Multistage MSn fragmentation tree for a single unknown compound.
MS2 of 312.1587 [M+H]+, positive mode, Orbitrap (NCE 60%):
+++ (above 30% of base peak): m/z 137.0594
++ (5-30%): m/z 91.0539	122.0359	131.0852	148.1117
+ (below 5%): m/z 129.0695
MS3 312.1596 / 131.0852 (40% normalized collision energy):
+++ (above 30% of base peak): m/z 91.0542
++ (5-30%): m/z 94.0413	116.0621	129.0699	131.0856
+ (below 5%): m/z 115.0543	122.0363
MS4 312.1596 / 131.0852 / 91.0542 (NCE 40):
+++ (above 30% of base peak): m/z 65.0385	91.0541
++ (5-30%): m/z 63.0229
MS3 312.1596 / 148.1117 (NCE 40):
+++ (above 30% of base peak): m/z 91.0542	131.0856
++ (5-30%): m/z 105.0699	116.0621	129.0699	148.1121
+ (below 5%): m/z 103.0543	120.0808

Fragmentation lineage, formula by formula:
C19H22NO3+, minus C9H11NO3 gives C10H11+, minus C3H4 gives C7H7+
C19H22NO3+, minus C9H8O3 gives C10H14N+
Formula: C19H21NO3
Smiles: COc1cc(CC(=O)N2CCC(c3ccccc3)C2)ccc1O
